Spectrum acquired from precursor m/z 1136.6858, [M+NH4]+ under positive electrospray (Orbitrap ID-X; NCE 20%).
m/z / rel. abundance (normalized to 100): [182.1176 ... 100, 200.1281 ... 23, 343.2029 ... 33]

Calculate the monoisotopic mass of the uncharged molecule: 1118.6515
Ion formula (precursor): C60H94N7O14+
Proposed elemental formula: C60H90N6O14
In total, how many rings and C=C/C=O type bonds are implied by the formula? 19
Chemical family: Depsipeptides
What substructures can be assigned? lactone, lactam, aniline nitrogen, benzene ring, morpholine
Structure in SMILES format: CC(C)CC1C(=O)OC(Cc2ccc(N3CCOCC3)cc2)C(=O)N(C)C(CC(C)C)C(=O)OC(C)C(=O)N(C)C(CC(C)C)C(=O)OC(Cc2ccc(N3CCOCC3)cc2)C(=O)N(C)C(CC(C)C)C(=O)OC(C)C(=O)N1C
Identify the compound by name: Emodepside
